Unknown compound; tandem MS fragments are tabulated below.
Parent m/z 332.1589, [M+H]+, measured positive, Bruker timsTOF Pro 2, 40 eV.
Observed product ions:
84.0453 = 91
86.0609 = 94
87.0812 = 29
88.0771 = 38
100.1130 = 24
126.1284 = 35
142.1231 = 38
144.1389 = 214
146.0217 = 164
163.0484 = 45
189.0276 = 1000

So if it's [M+H]+, the molecule itself is 332.1589 - 1.0073 = 331.1516 Da.
45 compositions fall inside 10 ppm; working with C15H20F3N3O2 (+2.6 ppm; RDBE 6).
Sub-formulas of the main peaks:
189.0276 C7H4F3N2O+, loss of C8H17NO
163.0484 C6H6F3N2+, loss of C9H15NO2
146.0217 C6H3F3N+, loss of C9H18N2O2
144.1389 C8H18NO+, loss of C7H3F3N2O
142.1231 C8H16NO+, loss of C7H5F3N2O
86.0609 C4H8NO+, loss of C11H13F3N2O
84.0453 C4H6NO+, loss of C11H15F3N2O
Suggested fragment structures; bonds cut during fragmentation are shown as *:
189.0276 *C(=O)Nc1cc(C(F)(F)F)ccn1
163.0484 *Nc1cc(C(F)(F)F)ccn1
146.0217 *c1cc(C(F)(F)F)ccn1
144.1389 *N1CCCOC(C(C)C)C1
The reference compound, C(F)(F)(F)c1ccnc(NC(=O)N2CCCOC(C(C)C)C2)c1, has the formula C15H20F3N3O2.
